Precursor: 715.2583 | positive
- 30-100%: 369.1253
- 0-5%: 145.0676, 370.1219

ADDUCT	[2M+Na]+
FORMULA	C18H22N2O3S
GROUPS	sulfonamide; benzene ring; pyridine
SMILES	CN(Cc1ccccn1)S(=O)(=O)c1ccc(OC2CCCC2)cc1
NAME	4-(cyclopentyloxy)-N-methyl-N-[(pyridin-2-yl)methyl]benzene-1-sulfonamide
INSTRUMENT	Bruker timsTOF Pro 2
COLLISION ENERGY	40 eV
CCS	285.6
